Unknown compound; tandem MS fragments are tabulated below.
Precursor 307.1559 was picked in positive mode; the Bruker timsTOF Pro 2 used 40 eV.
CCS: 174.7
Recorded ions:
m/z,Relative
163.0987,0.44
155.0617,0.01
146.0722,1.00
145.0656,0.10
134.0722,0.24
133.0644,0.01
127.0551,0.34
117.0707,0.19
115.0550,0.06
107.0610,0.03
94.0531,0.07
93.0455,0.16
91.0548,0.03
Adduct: [M+H]+
Formula: C18H18N4O
Smiles: O=C(NCCc1nnc2ccccn12)C1CC1c1ccccc1
